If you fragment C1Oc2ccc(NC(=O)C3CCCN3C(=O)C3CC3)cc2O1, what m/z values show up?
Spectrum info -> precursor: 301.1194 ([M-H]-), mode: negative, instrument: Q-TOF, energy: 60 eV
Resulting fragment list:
m/z (Th) | norm. int.
:-: | :-:
134.025 | 100
107.038 | 71
108.045 | 37
118.031 | 27
106.030 | 21
78.035 | 18
133.066 | 9
135.033 | 8
90.035 | 5
93.033 | 5
177.068 | 3
93.023 | 3
133.063 | 3
94.030 | 3
92.029 | 3
CCS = 175.1
